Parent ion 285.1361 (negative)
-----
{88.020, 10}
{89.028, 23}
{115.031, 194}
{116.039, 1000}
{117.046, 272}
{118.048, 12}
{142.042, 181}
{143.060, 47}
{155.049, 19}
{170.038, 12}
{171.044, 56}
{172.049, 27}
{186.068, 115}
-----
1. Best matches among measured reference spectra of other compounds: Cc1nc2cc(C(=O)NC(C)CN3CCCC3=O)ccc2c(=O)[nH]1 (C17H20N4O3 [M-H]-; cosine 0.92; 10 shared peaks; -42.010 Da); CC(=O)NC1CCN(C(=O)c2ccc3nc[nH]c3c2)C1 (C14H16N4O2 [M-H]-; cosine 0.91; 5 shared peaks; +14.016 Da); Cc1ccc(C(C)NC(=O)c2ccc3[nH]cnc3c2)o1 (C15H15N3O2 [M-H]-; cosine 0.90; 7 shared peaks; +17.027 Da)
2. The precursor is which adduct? [M-H]-
3. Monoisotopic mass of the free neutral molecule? 286.1430
4. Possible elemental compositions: C15H18N4O2 (+1.4 ppm), C15H26OS2 (+3.0 ppm), C12H22ClF3N2 (+3.5 ppm), C7H23ClN8S (-7.4 ppm); 24 CHNOPSFCl formulas within 10 ppm
5. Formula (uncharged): C15H18N4O2
6. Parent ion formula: C15H17N4O2-
7. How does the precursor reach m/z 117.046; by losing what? C8H12N2O2
8. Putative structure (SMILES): C1CCN(C(=O)C(C)NC(=O)c2ccc3cn[nH]c3c2)C1
9. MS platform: Bruker timsTOF Pro 2
10. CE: 60 eV
11. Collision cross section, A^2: 176.2
